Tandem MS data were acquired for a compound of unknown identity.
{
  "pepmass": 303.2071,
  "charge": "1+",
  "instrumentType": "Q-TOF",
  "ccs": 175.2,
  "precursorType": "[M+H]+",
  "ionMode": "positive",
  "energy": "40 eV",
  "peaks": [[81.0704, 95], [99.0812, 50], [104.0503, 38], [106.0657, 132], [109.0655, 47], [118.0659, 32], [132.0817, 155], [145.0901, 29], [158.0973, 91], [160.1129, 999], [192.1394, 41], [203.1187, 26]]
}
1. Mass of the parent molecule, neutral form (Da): 302.1994
2. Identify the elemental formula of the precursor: C18H27N2O2+
3. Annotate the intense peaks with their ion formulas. 160.1129 C11H14N+, 158.0973 C11H12N+, 132.0817 C9H10N+, 106.0657 C7H8N+, 81.0704 C6H9+
4. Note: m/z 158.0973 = C11H12N+
5. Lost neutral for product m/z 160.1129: C7H13NO2
6. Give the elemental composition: C18H26N2O2
7. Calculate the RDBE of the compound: 7
8. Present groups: amide; alcohol; aniline nitrogen; benzene ring; piperidine
9. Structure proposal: O=C(NC1CCN(c2ccccc2)CC1)C1(O)CCCCC1
10. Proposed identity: 1-hydroxy-N-(1-phenylpiperidin-4-yl)cyclohexane-1-carboxamide
